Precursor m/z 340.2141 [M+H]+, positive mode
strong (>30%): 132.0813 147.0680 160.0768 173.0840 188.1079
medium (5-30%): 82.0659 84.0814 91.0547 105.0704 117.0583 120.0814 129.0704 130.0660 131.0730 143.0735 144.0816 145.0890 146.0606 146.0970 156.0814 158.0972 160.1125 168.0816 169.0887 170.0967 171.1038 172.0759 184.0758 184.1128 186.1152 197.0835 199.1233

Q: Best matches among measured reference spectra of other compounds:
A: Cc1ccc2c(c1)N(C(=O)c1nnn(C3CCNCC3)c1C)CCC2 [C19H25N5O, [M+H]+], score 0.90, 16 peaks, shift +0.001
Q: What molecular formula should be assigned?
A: C19H25N5O
Q: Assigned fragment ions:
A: 173.0840 C9H9N4+, 160.0768 C10H10NO+, 132.0813 C9H10N+
Q: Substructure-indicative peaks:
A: 84.0814 = tetrahydropyridinium (piperidine type)
Q: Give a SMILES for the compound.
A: Cc1ccc2c(c1)CCCN2C(=O)c1nnn(C2CCNCC2)c1C
Q: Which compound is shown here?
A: 6-methyl-1-[5-methyl-1-(piperidin-4-yl)-1H-1,2,3-triazole-4-carbonyl]-1,2,3,4-tetrahydroquinoline
Q: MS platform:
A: Bruker timsTOF Pro 2
Q: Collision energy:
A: 60 eV
Q: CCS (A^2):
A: 190.8
